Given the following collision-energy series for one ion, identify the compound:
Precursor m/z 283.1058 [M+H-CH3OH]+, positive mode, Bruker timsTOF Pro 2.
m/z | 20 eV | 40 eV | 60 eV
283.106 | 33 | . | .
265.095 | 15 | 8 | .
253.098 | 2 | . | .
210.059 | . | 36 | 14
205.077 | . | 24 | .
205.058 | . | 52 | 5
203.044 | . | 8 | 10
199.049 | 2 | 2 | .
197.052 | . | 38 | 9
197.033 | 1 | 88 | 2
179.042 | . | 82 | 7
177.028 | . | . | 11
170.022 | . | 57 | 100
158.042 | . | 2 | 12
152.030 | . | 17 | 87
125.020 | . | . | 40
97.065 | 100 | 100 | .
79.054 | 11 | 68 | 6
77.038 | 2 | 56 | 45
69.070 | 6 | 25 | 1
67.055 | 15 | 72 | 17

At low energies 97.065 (C6H9O+) dominates the spectrum; 170.022 (C8H3F3N+) does so at high energies.
FRAGMENTS	265.095 C14H12F3N2+, 210.059 C10H8F2N2O+, 205.077 C11H10FN2O+, 197.033 C9H4F3N2+, 170.022 C8H3F3N+, 152.030 C8H4F2N+, 125.020 C7H3F2+, 97.065 C6H9O+
FORMULA	C15H17F3N2O2
NAME	3-{[(4-methoxyoxan-4-yl)methyl]amino}-4-(trifluoromethyl)benzonitrile
SMILES	COC1(CNc2cc(C#N)ccc2C(F)(F)F)CCOCC1
